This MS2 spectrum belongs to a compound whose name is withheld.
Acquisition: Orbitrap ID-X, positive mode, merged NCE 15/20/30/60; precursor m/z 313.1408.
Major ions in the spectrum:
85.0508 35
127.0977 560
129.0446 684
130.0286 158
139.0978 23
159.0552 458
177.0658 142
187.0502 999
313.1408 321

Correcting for [M+H]+, the parent compound comes out at 313.1408 - 1.0073 = 312.1335 Da.
The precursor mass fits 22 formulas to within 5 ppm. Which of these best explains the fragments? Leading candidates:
C15H16N6O2 +0.2 ppm, 100%
C12H20ClF3N4 +2.1 ppm, 73%
C10H17ClN10 +2.9 ppm, 100%
C12H17FN6O3 -3.5 ppm, 67%
NOTE: C15H16N6O2 and C10H17ClN10 tie on coverage -> reporting C15H16N6O2 (+0.2 ppm, RDBE 11)
Going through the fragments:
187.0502 C10H7N2O2+, loss of C5H10N4
159.0552 C9H7N2O+, loss of C6H10N4O
130.0286 C8H4NO+, loss of C7H13N5O
129.0446 C8H5N2+, loss of C7H12N4O2
127.0977 C5H11N4+, loss of C10H6N2O2
85.0508 C2H5N4+, loss of C13H12N2O2
Identity: N-(5-isopropyl-1H-1,2,4-triazol-3-yl)-2-(4-oxo-3(4H)-quinazolinyl)acetamide, C15H16N6O2, structure CC(C)c1nc(NC(=O)Cn2cnc3ccccc3c2=O)n[nH]1.
